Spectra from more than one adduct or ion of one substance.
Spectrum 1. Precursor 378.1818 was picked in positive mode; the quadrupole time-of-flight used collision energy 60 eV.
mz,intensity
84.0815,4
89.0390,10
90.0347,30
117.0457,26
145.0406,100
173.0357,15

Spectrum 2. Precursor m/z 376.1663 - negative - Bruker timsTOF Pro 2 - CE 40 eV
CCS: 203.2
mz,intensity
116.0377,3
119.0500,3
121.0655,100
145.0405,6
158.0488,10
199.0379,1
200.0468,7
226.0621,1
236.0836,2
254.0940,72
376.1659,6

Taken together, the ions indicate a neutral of 377.1745 from 378.1818 as [M+H]+; 377.1736 from 376.1663 as [M-H]-.
1. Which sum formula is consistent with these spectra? C22H23N3O3
2. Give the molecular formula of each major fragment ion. from the [M+H]+ precursor, 173.0357 C9H5N2O2+; 145.0406 C8H5N2O+; 117.0457 C7H5N2+; 90.0347 C6H4N+; 89.0390 C7H5+
3. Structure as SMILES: Cc1ccc(OC2CCN(C(=O)c3n[nH]c4ccccc4c3=O)CC2)cc1C
